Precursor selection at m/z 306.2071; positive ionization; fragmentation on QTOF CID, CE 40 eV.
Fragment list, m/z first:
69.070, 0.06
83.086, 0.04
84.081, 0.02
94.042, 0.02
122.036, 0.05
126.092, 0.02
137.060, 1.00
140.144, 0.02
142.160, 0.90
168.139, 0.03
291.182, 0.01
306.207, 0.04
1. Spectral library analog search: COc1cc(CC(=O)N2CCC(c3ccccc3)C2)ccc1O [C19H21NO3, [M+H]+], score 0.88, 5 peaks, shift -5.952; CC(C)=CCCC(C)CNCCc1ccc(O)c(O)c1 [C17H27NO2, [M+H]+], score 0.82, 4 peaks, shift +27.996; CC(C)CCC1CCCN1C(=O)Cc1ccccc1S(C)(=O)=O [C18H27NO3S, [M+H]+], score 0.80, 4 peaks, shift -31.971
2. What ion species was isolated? [M+H]+
3. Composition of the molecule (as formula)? C18H27NO3
4. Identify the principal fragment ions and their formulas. 142.160 C9H20N+, 137.060 C8H9O2+, 69.070 C5H9+
5. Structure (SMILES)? COc1ccc(CC(=O)N2CCCC(C(C)(C)C)C2)cc1O
6. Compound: 1-(3-tert-butylpiperidin-1-yl)-2-(3-hydroxy-4-methoxyphenyl)ethan-1-one
